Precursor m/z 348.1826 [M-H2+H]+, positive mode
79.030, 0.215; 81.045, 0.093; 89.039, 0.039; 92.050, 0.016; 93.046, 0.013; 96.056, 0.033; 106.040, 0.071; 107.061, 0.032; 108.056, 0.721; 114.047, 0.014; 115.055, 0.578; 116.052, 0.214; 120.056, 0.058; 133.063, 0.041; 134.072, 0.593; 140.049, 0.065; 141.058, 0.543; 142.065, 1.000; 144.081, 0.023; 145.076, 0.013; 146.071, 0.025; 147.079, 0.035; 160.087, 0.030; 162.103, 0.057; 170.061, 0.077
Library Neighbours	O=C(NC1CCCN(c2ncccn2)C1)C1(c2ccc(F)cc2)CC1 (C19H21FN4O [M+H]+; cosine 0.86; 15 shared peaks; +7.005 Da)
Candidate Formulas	C20H23N5O (+2.0 ppm), C12H27N7O3S (+3.9 ppm), C14H25F2N5O3 (-4.5 ppm); 29 CHNOPSFCl formulas within 10 ppm
Formula	C20H23N5O
Fragments	142.065 C10H8N+, 134.072 C7H8N3+, 108.056 C5H6N3+
Name	3-(2,5-dihydro-1H-pyrrol-1-yl)-N-[1-(pyrimidin-2-yl)piperidin-4-yl]benzamide
Smiles	O=C(NC1CCN(c2ncccn2)CC1)c1cccc(N2CC=CC2)c1
Instrument	Bruker timsTOF Pro 2
Collision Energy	60 eV
Ccs	190.0
